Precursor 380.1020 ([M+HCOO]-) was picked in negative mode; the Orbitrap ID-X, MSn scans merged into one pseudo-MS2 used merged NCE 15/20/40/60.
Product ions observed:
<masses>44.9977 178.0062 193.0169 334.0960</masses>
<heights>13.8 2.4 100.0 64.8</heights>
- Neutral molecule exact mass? 335.1037
- Formulas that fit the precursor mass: C16H18ClN3O3 (+0.4 ppm), C11H15F2N5O5 (-1.0 ppm), C13H22Cl2F3NO (+2.2 ppm), C8H22ClN5O5S (+2.3 ppm), C10H19F2NO9 (+3.0 ppm); 35 CHNOPSFCl formulas within 5 ppm
- Assigned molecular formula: C16H18ClN3O3
- What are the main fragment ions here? 334.0960 C16H17ClN3O3-; 193.0169 C9H6ClN2O-
- Deduced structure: c1(-c2cc(NC(=O)NC3CCC(O)CC3)no2)cccc(Cl)c1
